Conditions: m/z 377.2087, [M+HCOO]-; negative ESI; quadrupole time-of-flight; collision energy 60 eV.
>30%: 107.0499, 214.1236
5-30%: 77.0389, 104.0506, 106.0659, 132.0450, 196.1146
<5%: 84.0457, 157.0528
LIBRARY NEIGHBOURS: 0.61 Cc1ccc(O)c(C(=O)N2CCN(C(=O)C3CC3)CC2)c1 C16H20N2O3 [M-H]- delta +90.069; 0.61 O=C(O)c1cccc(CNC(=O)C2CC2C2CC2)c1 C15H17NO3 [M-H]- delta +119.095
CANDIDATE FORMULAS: C12H28N8OS (-0.5 ppm), C19H28N2O3 (+1.5 ppm), C14H26F2N6O (-9.4 ppm); 18 CHNOPSFCl formulas within 10 ppm
FORMULA: C19H28N2O3
PRECURSOR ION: C20H29N2O5-
SMILES: O=C(CC1(N2CCOCC2)CCCC1)NC(CO)c1ccccc1
